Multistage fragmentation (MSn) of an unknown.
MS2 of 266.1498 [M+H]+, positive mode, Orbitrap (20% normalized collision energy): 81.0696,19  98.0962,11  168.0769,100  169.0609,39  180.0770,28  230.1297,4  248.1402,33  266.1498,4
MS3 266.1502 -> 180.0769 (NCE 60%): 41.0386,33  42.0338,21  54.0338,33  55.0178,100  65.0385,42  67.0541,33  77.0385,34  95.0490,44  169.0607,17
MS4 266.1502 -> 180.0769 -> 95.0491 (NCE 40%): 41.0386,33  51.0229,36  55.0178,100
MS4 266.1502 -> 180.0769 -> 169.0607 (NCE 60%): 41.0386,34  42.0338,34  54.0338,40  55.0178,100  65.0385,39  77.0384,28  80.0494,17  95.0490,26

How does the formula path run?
C13H20N3O3+ -(C5H10O)-> C8H10N3O2+ -(C2H3N3O)-> C6H7O+
{"formula": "C13H19N3O3", "smiles": "Cc1n[nH]c(=O)c(C(=O)NCC2CCCC2O)c1C"}
